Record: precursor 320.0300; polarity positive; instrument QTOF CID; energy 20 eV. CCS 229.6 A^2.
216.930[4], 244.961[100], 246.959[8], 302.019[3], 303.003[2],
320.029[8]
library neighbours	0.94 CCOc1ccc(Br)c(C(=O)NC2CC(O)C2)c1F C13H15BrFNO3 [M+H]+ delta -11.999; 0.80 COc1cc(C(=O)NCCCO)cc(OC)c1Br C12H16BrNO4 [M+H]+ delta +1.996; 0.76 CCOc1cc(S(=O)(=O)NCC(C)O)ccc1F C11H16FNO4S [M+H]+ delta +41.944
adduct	[M+H]+
neutral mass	319.0219
formula	C12H15BrFNO3
neutral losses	H2O (water) to 302.019
smiles	CCOc1ccc(Br)c(C(=O)NC(C)CO)c1F
